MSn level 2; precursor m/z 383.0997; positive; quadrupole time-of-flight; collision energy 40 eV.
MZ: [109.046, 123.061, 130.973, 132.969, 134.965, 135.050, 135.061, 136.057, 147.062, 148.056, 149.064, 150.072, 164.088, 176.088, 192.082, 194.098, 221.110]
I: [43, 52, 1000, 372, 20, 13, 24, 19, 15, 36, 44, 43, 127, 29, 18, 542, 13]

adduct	[M+H]+
formula	C18H20ClFN2O2S
smiles	CN(Cc1ccc(Cl)s1)C(=O)CN1CCOC(c2ccc(F)cc2)C1
